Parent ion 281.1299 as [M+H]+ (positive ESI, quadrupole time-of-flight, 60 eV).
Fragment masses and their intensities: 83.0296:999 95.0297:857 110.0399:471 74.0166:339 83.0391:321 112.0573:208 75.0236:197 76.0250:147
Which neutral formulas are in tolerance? C14H17FN2O3 (+1.1 ppm), C13H22ClFO3 (-5.5 ppm), C12H17ClN6 (+8.2 ppm), C22H16 (-9.2 ppm), C7H20N8S2 (-9.3 ppm); 25 CHNOPSFCl formulas within 10 ppm. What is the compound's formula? C14H17FN2O3. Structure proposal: CC1CCOCCN1C(=O)C(=O)Nc1cccc(F)c1. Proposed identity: N-(3-fluorophenyl)-2-(5-methyl-1,4-oxazepan-4-yl)-2-oxoacetamide.
